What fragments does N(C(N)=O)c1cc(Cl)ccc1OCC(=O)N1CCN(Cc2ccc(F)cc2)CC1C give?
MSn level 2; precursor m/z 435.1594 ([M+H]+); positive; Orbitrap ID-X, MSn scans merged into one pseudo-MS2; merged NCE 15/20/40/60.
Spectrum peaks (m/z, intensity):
83.029	2
109.045	100	C7H6F+
150.071	2	C9H9FN+
209.145	7	C12H18FN2+
374.143	5	C20H22ClFN3O+
418.133	11	C21H22ClFN3O3+
